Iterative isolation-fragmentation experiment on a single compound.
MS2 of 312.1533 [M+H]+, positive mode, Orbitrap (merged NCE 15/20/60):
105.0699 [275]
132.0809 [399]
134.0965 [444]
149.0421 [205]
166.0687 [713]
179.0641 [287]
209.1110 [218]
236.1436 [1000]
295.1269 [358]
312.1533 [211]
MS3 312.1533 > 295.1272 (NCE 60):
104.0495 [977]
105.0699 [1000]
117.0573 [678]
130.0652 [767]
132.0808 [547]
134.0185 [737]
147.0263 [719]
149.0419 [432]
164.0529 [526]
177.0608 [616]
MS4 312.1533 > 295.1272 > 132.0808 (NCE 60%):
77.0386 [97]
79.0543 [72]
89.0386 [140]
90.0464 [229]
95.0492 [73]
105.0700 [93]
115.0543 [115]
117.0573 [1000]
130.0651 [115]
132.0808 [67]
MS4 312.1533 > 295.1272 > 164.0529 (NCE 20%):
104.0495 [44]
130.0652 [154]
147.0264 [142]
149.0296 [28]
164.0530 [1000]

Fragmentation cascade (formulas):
C18H22N3S+ -(H3N)-> C18H19N2S+ -(C9H9NS)-> C9H10N+
C18H22N3S+ -(H3N)-> C18H19N2S+ -(C9H9N)-> C9H10NS+
1. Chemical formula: C18H21N3S
2. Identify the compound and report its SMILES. Cc1ccc(N2NC(CC)(c3ccccc3)NC2=S)cc1C
